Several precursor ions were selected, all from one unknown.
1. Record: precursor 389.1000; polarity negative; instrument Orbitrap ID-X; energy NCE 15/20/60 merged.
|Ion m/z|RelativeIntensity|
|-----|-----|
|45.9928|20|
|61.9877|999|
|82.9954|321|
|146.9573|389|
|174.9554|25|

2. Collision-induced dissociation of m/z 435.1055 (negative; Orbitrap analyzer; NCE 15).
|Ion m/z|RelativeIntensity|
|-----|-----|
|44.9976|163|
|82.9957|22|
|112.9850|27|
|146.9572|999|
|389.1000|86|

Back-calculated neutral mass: 390.1073 from 389.1000 as [M-H]-, 390.1073 from 435.1055 as [M+HCOO]-.
Question: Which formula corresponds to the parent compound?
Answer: C19H22N2O3S2
Question: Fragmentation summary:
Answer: from the [M-H]- precursor, 146.9573 C4H3O2S2-, 82.9954 C4H3S-
Question: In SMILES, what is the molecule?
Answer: O=C(Nc1ccc2c(c1)CCCN2S(=O)(=O)c1cccs1)C1CCCC1
